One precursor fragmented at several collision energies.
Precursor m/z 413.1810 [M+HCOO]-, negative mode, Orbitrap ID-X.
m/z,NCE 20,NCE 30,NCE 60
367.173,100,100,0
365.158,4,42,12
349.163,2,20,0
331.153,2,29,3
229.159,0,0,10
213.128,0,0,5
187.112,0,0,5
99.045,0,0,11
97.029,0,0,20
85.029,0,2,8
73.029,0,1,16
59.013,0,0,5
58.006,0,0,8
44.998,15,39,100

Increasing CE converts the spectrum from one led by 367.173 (C19H27O7-) to one led by 44.998 (CHO2-).
{"fragments": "367.173 C19H27O7-; 349.163 C19H25O6-; 331.153 C19H23O5-; 99.045 C5H7O2-; 97.029 C5H5O2-; 73.029 C3H5O2-; 44.998 CHO2-", "formula": "C19H28O7", "np_class": "Terpenoids; Triterpenoids; Quassinoids", "name": "Longilactone, delta-4(18)-Isomer, 2alpha-alcoho", "smiles": "C=C1CC(O)C(O)C2(C)C1C(O)C1OC(=O)C3C(C)C(O)C(O)C2C13C", "reported_from": "Eurycoma longifolia"}
